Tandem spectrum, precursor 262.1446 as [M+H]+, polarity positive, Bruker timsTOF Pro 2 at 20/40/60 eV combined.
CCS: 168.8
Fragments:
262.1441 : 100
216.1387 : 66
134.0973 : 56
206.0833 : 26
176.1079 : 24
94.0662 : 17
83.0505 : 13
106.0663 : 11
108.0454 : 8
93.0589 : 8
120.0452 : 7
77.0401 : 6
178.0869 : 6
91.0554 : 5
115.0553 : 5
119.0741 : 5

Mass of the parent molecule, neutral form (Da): 261.1365
Assigned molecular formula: C15H19NO3
What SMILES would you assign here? CC1CC1C(=O)Nc1ccc(C(C)(C)C(=O)O)cc1
Structure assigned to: 2-methyl-2-[4-(2-methylcyclopropaneamido)phenyl]propanoic acid
